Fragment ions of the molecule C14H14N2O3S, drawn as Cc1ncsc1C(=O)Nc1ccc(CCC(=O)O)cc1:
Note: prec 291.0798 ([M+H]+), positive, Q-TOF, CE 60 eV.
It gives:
(132.045,3); (126.002,87); (118.066,6); (107.051,4); (106.066,14); (103.056,4); (102.018,6); (100.022,100); (99.014,4); (98.006,43); (91.055,7); (77.039,10); (75.007,4); (73.011,78); (72.003,2); (70.995,32)
